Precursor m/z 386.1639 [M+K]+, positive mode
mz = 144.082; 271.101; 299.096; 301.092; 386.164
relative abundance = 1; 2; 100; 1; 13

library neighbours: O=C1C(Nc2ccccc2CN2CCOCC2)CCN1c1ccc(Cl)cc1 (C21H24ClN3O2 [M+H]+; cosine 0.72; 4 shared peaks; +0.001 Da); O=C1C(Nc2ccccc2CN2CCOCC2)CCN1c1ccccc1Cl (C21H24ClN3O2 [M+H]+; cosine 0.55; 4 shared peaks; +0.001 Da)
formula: C19H26FN3O2
fragments: 299.096 C15H17FKN2O+
rdbe: 8
groups: amide; aniline nitrogen; benzene ring; piperidine; aryl fluoride
smiles: CC(=O)N1CCC(NC(=O)CN2CCCc3c(C)ccc(F)c32)CC1
name: N-(1-acetylpiperidin-4-yl)-2-(8-fluoro-5-methyl-1,2,3,4-tetrahydroquinolin-1-yl)acetamide
instrument: Bruker timsTOF Pro 2
collision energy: 20 eV
ccs: 185.9
